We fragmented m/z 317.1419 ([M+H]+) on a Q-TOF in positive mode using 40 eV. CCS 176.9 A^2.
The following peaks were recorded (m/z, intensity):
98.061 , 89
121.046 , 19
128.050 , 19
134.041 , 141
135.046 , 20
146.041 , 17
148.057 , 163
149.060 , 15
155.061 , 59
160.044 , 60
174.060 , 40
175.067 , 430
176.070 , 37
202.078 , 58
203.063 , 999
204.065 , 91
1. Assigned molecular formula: C16H17FN4O2
2. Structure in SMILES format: Cn1cc(-c2ccc(F)c(C(=O)NC3(C)CCNC3=O)c2)cn1
